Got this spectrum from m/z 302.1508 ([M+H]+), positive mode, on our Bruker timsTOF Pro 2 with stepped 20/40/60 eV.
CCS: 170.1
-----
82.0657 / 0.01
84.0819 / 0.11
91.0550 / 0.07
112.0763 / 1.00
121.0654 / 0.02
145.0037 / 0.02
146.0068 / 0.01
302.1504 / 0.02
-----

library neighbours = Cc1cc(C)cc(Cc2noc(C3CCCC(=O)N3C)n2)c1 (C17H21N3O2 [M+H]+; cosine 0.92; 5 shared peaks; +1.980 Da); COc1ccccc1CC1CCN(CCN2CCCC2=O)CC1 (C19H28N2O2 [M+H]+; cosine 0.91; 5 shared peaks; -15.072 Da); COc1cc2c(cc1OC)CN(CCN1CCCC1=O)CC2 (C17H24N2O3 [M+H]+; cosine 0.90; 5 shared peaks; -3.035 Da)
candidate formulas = C16H19N3O3 (+2.9 ppm), C14H21F2N3S (+3.6 ppm), C12H23F3NO2P (+5.6 ppm), C16H19F4N (-6.1 ppm), C11H17F2N7O (-9.1 ppm); 30 CHNOPSFCl formulas within 10 ppm
formula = C16H19N3O3
diagnostic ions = 91.0550 = benzyl/tropylium, 84.0819 = tetrahydropyridinium (piperidine type)
smiles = COc1ccccc1Cc1noc(C2CCCC(=O)N2C)n1
